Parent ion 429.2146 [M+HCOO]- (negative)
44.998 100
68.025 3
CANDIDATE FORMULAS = C12H30FN8O3P (+0.4 ppm), C21H28N4O3 (+0.7 ppm), C11H26F2N10O3 (+1.7 ppm); 29 CHNOPSFCl formulas within 5 ppm
FORMULA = C21H28N4O3
SMILES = c1(C)nn(C)cc1C(C)NC(=O)C1CCCN1C(=O)c1ccccc1OCC
INSTRUMENT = Orbitrap ID-X
COLLISION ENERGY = NCE 60
